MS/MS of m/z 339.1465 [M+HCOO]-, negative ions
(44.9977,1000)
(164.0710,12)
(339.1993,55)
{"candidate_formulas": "C17H18N4O (+0.8 ppm), C13H23FO6 (+1.5 ppm), C17H26S2 (+2.4 ppm), C9H22N6O3S (+3.0 ppm); 9 CHNOPSFCl formulas within 5 ppm", "formula": "C17H18N4O", "rdbe": "11", "smiles": "O=C(NC1CC(Cn2cccn2)C1)c1cc2ccccn2c1", "instrument": "Orbitrap ID-X", "collision_energy": "NCE 15%"}
